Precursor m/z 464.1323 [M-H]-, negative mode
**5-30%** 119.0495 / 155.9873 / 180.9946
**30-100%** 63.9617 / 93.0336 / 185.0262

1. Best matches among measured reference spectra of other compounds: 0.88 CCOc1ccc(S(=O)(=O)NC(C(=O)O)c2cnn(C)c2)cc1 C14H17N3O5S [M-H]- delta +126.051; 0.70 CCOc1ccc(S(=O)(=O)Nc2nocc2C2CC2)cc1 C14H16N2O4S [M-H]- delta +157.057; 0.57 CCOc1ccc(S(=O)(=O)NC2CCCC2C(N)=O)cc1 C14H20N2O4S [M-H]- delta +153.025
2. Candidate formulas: C21H27N3O5S2 (+0.8 ppm), C19H29FNO7PS (+2.0 ppm), C22H23N7OS2 (-2.1 ppm), C20H22F2N5O4P (+3.9 ppm); 134 CHNOPSFCl formulas within 5 ppm
3. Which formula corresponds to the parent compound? C21H27N3O5S2
4. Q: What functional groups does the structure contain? sulfone, tertiary amine, benzene ring, pyridine, piperazine
5. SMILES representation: S1(=O)(=O)CC(N2CCN(c3ccccn3)CC2)C(S(=O)(=O)c2ccc(OCC)cc2)C1
6. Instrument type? Orbitrap ID-X
7. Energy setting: 60% (normalized)
